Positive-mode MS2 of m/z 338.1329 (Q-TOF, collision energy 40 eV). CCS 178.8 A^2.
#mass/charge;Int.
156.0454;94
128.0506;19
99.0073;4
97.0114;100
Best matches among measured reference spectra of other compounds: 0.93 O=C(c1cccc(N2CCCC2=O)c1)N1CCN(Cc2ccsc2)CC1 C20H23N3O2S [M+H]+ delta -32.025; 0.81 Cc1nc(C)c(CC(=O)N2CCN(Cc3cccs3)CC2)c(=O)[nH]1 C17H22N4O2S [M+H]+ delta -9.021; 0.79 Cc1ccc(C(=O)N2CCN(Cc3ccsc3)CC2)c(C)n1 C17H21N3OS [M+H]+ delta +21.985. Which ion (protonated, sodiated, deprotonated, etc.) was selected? [M+H]+. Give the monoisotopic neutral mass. 337.1249. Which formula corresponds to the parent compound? C19H19N3OS. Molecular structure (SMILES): C1CN(C(=O)c2cccc3cccnc23)CCN1Cc1cccs1.
